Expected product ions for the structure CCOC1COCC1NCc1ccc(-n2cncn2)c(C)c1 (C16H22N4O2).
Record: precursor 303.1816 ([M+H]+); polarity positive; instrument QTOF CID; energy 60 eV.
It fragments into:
'89.0389': 5 = C7H5+
'90.0467': 5 = C7H6+
'91.0546': 100 = C7H7+
'102.0340': 5
'116.0498': 15 = C8H6N+
'117.0576': 85 = C8H7N+
'118.0653': 67 = C8H8N+
Collision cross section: 182.5
